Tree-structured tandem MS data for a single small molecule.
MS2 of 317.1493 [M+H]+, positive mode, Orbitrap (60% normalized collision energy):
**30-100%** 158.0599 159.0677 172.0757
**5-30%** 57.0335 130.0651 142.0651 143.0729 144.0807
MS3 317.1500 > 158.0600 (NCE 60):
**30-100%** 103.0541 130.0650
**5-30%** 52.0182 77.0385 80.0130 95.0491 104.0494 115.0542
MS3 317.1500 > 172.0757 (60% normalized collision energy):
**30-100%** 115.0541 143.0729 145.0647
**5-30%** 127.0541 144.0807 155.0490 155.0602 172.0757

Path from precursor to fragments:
C17H21N2O4+ -(C7H13NO3)-> C10H8NO+
C17H21N2O4+ -(C6H11NO3)-> C11H10NO+
Formula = C17H20N2O4
Smiles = COC(=O)COc1ccc(NC(=O)C(C)CN)c2ccccc12
